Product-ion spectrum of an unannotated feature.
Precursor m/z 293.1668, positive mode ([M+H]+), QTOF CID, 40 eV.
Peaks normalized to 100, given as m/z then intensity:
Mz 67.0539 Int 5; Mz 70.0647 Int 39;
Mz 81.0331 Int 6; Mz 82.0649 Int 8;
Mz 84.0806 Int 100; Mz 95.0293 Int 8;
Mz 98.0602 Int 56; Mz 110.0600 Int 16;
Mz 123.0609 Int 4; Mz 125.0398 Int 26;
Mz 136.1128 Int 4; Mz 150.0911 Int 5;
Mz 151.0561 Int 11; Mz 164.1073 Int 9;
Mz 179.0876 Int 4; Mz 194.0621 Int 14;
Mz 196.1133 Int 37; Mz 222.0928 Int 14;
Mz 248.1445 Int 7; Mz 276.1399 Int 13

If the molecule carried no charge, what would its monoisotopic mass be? 292.1587. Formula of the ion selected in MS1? C16H22FN2O2+. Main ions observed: 196.1133 C11H15FNO+; 125.0398 C7H6FO+; 98.0602 C5H8NO+; 84.0806 C5H10N+; 70.0647 C4H8N+. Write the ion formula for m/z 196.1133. C11H15FNO+. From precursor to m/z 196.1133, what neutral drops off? C5H7NO. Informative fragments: 84.0806 = tetrahydropyridinium (piperidine type). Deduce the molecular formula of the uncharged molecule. C16H21FN2O2. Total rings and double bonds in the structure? 7. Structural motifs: amide, primary amine, benzene ring, piperidine, aryl fluoride. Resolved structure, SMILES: NC1CC(C(=O)N2CCC(Oc3cccc(F)c3)CC2)C1.
